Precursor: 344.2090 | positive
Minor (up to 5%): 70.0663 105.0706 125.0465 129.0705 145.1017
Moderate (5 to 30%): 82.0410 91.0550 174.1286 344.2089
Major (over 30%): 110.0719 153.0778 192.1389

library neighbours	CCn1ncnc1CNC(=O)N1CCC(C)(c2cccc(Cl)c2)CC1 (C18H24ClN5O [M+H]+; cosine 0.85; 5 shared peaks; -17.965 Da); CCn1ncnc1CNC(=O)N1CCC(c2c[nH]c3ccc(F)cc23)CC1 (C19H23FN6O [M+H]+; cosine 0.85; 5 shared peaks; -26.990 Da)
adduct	[M+H]+
formula	C18H25N5O2
precursor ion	C18H26N5O2+
fragments	192.1389 C12H18NO+, 174.1286 C12H16N+, 153.0778 C6H9N4O+, 110.0719 C5H8N3+, 82.0410 C3H4N3+
diagnostic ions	91.0550 = benzyl/tropylium
groups	alcohol; urea; benzene ring; piperidine
smiles	CCn1ncnc1CNC(=O)N1CCC(c2ccccc2)C(CO)C1
instrument	Bruker timsTOF Pro 2
collision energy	stepped 20/40/60 eV
ccs	184.5
